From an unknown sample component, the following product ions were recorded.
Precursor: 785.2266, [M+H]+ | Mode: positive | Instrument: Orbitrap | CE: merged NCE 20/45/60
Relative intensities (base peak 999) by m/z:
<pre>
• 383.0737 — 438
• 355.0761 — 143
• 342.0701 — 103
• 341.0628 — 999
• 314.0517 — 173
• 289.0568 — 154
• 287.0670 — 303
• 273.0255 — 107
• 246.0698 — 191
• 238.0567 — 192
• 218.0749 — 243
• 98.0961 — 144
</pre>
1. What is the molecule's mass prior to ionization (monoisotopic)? 784.2194
2. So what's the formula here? C38H37ClN8O7S
3. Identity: dBET1
4. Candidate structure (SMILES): C(CCCNC(=O)CC1N=C(c2ccc(Cl)cc2)c2c(sc(C)c2C)-n2c(C)nnc21)NC(=O)COc1cccc2c1C(=O)N(C1CCC(=O)NC1=O)C2=O
